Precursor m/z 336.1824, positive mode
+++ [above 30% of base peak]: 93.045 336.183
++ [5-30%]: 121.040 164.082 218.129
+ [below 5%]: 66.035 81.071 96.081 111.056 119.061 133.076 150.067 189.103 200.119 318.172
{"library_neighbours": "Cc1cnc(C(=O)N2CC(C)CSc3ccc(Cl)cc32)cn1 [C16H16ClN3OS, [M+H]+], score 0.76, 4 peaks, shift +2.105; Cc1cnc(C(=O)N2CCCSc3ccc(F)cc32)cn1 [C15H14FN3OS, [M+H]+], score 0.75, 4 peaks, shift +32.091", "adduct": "[M+H]+", "candidate_formulas": "C19H21N5O (+1.5 ppm), C17H26N3O2P (-3.4 ppm), C18H26ClN3O (-3.9 ppm), C15H27ClFN3O2 (-7.3 ppm); 28 CHNOPSFCl formulas within 10 ppm", "formula": "C19H21N5O", "smiles": "Cc1cnc(C(=O)N2CCCC(Cn3cnc4ccccc43)C2)cn1", "name": "1-{[1-(5-methylpyrazine-2-carbonyl)piperidin-3-yl]methyl}-1H-1,3-benzodiazole", "instrument": "Bruker timsTOF Pro 2", "collision_energy": "stepped 20/40/60 eV", "ccs": "182.8"}
